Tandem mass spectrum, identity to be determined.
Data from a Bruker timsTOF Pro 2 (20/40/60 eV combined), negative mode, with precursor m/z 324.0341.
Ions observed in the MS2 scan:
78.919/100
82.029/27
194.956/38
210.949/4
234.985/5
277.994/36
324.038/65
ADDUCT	[M-H]-
PRECURSOR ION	C13H15BrN3O2-
FORMULA	C13H16BrN3O2
GROUPS	amide; lactam; aniline nitrogen; benzene ring; aryl bromide
SMILES	CCNc1ccc(Br)cc1NC(=O)C1CCC(=O)N1
